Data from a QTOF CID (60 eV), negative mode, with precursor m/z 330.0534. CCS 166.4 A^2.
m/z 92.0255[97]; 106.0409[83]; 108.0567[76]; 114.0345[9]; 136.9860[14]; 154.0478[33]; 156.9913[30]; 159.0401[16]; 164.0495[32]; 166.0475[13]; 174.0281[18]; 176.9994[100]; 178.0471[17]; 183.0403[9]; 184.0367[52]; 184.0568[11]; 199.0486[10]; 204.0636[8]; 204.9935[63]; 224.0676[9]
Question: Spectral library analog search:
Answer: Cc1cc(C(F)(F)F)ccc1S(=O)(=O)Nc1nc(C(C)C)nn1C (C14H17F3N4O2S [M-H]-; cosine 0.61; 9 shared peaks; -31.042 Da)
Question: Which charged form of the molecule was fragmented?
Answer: [M-H]-
Question: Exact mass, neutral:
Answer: 331.0602
Question: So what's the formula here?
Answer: C13H12F3N3O2S
Question: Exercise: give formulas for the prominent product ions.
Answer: 176.9994 C7H4F3S-, 106.0409 C5H4N3-, 92.0255 C4H2N3-
Question: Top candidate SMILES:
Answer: Cc1ccnc(NS(=O)(=O)c2ccc(C(F)(F)F)cc2C)n1
